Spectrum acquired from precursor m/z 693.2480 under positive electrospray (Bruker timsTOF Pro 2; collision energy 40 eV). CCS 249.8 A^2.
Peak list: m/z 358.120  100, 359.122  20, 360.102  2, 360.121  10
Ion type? [2M+Na]+
What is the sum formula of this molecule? C16H21N3O3S
